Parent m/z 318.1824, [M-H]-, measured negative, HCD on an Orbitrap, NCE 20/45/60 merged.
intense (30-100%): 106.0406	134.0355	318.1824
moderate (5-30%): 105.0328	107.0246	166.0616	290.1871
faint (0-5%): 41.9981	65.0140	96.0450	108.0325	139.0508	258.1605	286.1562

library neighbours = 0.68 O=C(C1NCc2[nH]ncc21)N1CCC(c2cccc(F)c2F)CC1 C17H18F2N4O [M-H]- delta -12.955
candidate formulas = C17H25N3O3 (+0.3 ppm), C15H27F2N3S (+0.9 ppm), C10H25N9OS (-1.9 ppm), C12H26ClN7O (+2.9 ppm), C11H26N7O2P (+3.5 ppm); 8 CHNOPSFCl formulas within 5 ppm
formula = C17H25N3O3
groups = ester; amide; methoxy; pyrazole
smiles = COC(=O)C1c2cn[nH]c2CN1C(=O)CCC1CCCCCC1
